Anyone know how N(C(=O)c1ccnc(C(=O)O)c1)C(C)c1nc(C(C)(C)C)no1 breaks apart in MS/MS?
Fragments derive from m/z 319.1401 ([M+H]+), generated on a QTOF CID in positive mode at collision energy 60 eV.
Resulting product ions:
peak(76.019, 189) peak(78.035, 999) peak(91.030, 395) peak(94.065, 332) peak(106.029, 371) peak(118.040, 216) peak(119.060, 214) peak(121.076, 322)
CCS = 187.1
